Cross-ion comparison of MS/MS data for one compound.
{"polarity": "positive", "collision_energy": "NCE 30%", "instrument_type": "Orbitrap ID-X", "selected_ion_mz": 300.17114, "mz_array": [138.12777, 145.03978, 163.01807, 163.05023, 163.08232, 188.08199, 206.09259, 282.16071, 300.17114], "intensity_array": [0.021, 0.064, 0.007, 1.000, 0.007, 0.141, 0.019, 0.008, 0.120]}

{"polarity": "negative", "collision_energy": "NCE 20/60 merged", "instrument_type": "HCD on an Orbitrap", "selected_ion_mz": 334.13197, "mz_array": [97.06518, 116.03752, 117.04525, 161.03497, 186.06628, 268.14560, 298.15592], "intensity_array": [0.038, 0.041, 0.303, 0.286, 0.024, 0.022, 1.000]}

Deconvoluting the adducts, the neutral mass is 299.1639 from 300.17114 as [M+H]+, 299.1626 from 334.13197 as [M+Cl]-.
What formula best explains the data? C17H21N3O2
Which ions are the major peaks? from the [M+Cl]- precursor, 298.15592 C17H20N3O2-; 117.04525 C7H5N2-; 116.03752 C7H4N2-; 97.06518 C6H9O-
Translate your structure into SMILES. O=C(c1cccc2[nH]cnc12)N1CCOCC2(CCCC2)C1
